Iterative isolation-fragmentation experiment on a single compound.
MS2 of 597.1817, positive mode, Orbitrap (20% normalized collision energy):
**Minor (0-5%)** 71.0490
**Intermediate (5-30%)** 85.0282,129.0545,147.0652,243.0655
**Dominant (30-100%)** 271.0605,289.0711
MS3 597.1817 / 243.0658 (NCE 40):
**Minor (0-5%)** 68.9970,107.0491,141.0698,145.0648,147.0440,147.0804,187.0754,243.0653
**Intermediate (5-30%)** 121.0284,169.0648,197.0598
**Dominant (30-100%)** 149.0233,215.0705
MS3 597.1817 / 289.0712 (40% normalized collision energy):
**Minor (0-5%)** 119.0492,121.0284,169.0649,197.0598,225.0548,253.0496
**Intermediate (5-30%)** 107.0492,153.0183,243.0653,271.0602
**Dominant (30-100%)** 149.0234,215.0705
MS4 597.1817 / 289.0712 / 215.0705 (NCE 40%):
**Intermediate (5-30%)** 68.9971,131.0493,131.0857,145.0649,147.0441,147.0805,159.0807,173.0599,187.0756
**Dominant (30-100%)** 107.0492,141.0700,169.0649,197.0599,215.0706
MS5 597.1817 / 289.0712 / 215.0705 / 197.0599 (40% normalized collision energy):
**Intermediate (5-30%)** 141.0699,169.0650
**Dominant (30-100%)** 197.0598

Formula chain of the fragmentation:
C27H33O15+, minus C13H22O11 gives C14H11O4+
C27H33O15+, minus C12H20O9 gives C15H13O6+, minus C2H2O3 gives C13H11O3+, minus H2O gives C13H9O2+
ADDUCT: [M+H]+
FORMULA: C27H32O15
SMILES: CC1OC(OCC2OC(Oc3cc(O)cc4c3C(=O)C(O)(Cc3ccc(O)cc3)O4)C(O)C(O)C2O)C(O)C(O)C1O
